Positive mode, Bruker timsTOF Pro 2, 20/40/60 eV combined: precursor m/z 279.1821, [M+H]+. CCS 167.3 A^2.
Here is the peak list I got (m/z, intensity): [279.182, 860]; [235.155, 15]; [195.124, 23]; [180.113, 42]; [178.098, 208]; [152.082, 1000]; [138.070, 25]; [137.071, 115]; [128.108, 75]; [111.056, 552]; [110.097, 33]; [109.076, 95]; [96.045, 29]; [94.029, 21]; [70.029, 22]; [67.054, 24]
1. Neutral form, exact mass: 278.1743
2. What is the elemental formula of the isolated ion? C14H23N4O2+
3. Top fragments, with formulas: 178.098 C9H12N3O+, 152.082 C7H10N3O+, 137.071 C7H9N2O+, 111.056 C5H7N2O+, 109.076 C6H9N2+
4. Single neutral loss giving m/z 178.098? C5H11NO
5. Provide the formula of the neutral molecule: C14H22N4O2
6. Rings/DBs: 6
7. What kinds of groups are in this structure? alcohol, methoxy, tertiary amine, aniline nitrogen, piperazine, pyrimidine
8. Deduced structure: n1cnc(N2CCN(C3CCCC3O)CC2)cc1OC
